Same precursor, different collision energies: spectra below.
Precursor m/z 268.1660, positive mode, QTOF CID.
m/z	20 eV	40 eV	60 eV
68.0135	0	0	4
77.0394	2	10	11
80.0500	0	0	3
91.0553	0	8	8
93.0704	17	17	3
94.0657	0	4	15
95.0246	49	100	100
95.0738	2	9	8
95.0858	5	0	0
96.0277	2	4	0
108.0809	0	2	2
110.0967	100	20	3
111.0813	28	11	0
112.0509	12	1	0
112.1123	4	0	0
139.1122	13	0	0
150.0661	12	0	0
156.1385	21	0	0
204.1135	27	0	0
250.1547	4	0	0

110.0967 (C7H12N+) dominates at low energy and 95.0246 (C4H3N2O+) at high energy.
Q: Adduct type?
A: [M+H]+
Q: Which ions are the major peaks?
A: 204.1135 C11H14N3O+, 156.1385 C9H18NO+, 150.0661 C7H8N3O+, 139.1122 C9H15O+, 112.0509 C4H6N3O+, 111.0813 C7H11O+, 110.0967 C7H12N+, 95.0246 C4H3N2O+
Q: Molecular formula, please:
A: C13H21N3O3
Q: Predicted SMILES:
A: CCOC1CC(O)(CNC(=O)c2cn[nH]c2)C1(C)C
